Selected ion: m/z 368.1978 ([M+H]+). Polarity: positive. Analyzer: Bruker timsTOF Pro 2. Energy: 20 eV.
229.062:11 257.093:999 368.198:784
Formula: C21H25N3O3
Fragments: 257.093 C14H13N2O3+
Smiles: c1(-n2ncc(C(=O)OCC)c2C)ccc(C(=O)N2CCCC3(CC3)C2)cc1
